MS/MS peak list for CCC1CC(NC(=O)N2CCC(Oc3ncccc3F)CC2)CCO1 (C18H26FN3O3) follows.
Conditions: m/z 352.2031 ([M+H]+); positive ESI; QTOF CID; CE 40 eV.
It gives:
Peak m/z,int (%),label
82.0657,2,C5H8N+
84.0817,100,C5H10N+
95.0862,4,C7H11+
110.0610,18,
114.0358,6,C5H5FNO+
127.0875,15,C6H11N2O+
